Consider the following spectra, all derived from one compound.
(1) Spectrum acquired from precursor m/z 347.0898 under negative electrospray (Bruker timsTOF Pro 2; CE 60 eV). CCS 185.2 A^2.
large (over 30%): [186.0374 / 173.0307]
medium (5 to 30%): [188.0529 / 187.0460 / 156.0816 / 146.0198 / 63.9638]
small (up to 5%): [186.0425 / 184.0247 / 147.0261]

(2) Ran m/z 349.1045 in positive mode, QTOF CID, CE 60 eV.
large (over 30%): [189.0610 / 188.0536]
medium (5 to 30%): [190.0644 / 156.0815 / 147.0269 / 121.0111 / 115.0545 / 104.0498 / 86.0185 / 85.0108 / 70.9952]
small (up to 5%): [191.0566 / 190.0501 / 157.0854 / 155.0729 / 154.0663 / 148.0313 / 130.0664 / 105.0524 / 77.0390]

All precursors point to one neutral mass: 348.0971 from 347.0898 as [M-H]-, 348.0972 from 349.1045 as [M+H]+.
{"formula": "C17H20N2O2S2", "fragments": "from the [M-H]- precursor, 188.0529 C11H10NS-; 187.0460 C11H9NS-; 186.0374 C11H8NS-; 173.0307 C10H7NS-; 63.9638 O2S-", "smiles": "Cc1nc(-c2ccccc2)sc1CS(=O)(=O)CCC(C)(C)C#N"}
